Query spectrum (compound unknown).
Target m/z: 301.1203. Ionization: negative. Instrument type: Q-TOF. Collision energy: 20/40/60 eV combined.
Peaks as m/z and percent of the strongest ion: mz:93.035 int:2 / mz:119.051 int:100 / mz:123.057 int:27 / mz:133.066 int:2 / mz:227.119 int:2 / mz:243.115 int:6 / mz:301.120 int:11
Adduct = [M-H]-
Formula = C16H18N2O4
Groups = carboxylic acid, amide, benzene ring
Smiles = CC(NC(=O)c1cccn1C)c1ccc(OCC(=O)O)cc1
